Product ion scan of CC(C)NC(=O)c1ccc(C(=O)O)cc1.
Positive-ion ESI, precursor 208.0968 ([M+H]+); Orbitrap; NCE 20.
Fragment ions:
79.0541 2; 105.0335 2; 123.0440 7; 149.0233 15; 166.0499 100; 208.0968 60
